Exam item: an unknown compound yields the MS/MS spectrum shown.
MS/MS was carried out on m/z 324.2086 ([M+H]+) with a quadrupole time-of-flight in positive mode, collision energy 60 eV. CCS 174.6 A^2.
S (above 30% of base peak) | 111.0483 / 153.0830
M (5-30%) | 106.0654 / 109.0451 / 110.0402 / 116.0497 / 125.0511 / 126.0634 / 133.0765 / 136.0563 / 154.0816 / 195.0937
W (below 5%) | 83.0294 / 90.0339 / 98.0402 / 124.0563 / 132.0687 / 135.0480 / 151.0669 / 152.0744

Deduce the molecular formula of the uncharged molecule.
C17H26FN3O2
Annotated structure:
CC(=O)Nc1cc(NC(C)C(=O)N(C(C)C)C(C)C)ccc1F
